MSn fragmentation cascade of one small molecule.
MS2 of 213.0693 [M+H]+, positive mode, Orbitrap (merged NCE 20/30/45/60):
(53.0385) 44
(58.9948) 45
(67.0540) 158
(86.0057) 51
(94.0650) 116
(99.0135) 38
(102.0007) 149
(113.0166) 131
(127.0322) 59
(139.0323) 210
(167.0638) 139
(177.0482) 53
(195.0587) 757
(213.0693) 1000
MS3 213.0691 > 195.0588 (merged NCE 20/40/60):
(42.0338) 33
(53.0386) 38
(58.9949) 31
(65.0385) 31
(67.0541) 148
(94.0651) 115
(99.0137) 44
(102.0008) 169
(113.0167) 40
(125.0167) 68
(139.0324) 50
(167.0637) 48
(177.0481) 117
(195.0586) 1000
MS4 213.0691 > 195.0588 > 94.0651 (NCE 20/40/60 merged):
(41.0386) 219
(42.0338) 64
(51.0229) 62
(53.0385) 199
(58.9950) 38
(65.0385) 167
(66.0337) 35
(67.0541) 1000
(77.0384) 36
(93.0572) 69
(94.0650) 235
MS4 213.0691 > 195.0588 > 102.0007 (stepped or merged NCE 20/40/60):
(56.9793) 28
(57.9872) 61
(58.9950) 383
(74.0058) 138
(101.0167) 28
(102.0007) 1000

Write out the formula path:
C9H13N2O2S+ -(H2O)-> C9H11N2OS+ -(C3H3NOS)-> C6H8N+
{"formula": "C9H12N2O2S", "smiles": "O=C(O)C1CCCN(c2nccs2)C1"}
